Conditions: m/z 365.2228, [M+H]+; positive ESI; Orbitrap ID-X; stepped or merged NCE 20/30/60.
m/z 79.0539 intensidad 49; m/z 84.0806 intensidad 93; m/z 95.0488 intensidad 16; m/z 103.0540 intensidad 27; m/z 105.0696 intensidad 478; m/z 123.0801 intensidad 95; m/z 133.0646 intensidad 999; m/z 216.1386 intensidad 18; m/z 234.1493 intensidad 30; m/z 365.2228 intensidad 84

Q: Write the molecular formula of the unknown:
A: C23H28N2O2
Q: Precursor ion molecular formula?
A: C23H29N2O2+
Q: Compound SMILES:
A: Cc1cccc(C(=O)NC2(C)CCN(C(=O)c3cccc(C)c3C)C2)c1C
